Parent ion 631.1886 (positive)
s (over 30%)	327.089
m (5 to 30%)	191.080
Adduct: [2M+Na]+
Neutral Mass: 304.0994
Formula: C14H16N4O2S
Instrument: Bruker timsTOF Pro 2
Collision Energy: 60 eV
Ccs: 244.7
